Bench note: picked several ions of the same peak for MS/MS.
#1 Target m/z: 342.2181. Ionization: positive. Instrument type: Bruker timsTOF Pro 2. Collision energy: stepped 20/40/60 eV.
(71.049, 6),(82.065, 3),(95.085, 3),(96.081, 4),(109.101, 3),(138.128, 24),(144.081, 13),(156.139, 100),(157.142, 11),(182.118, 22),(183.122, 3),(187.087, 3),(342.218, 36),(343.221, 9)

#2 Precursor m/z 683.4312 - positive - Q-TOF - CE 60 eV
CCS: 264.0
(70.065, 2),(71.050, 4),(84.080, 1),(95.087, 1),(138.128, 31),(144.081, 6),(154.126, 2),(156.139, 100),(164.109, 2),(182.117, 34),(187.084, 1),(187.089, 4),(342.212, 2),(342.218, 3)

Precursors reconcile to 341.2108 from 342.2181 as [M+H]+, 341.2120 from 683.4312 as [2M+H]+.
Suggest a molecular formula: C20H27N3O2
Assign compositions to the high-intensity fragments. from the [2M+H]+ precursor, 182.117 C10H16NO2+, 156.139 C9H18NO+, 144.081 C10H10N+, 138.128 C9H16N+, 71.050 C4H7O+
Putative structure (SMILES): N(CCc1cccc2[nH]ccc12)C(=O)N1CCC(C2CCCO2)CC1
